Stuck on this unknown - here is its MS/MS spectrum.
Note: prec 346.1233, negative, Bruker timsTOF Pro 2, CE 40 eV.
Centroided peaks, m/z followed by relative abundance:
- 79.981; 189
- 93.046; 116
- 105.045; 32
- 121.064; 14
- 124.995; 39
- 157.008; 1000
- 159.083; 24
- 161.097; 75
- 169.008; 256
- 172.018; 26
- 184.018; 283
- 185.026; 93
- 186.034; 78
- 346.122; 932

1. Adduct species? [M-H]-
2. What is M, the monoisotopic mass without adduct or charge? 347.1304
3. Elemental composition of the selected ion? C17H20N3O3S-
4. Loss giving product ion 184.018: C11H14O
5. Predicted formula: C17H21N3O3S
6. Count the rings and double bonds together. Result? 9
7. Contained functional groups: sulfonamide, benzene ring, pyridine
8. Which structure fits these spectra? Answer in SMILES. NS(=O)(=O)c1cccnc1NCC1(c2ccccc2)CCOCC1
9. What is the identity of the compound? 2-{[(4-phenyloxan-4-yl)methyl]amino}pyridine-3-sulfonamide
